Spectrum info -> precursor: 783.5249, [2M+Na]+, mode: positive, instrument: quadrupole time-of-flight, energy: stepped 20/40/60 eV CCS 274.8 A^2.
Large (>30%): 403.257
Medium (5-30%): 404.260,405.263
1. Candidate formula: C21H36N2O4
2. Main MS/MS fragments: 403.257 C21H36N2NaO4+
